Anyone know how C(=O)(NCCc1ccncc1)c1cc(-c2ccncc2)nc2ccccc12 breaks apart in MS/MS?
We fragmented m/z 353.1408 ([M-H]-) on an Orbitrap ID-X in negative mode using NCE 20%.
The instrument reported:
205.0754:100 353.1384:51 41.9979:19 223.0859:18 92.0497:5 248.0810:3
